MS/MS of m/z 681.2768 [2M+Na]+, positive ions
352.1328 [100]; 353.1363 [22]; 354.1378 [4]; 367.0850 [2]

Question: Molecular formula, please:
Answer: C19H20FNO3
Question: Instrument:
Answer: Bruker timsTOF Pro 2
Question: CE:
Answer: 20/40/60 eV combined
Question: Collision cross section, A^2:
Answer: 255.2
